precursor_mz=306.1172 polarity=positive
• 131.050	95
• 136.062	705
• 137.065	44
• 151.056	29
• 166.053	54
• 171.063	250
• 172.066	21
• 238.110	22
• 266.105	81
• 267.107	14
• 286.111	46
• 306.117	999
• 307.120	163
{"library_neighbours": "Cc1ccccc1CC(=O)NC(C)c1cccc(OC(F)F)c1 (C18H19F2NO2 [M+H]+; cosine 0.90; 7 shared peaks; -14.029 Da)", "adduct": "[M+H]+", "formula": "C14H13F2N5O", "precursor_ion": "C14H14F2N5O+", "smiles": "CC(Nc1ncnc2nc[nH]c12)c1ccccc1OC(F)F", "instrument": "Bruker timsTOF Pro 2", "collision_energy": "20 eV", "ccs": "164.2"}
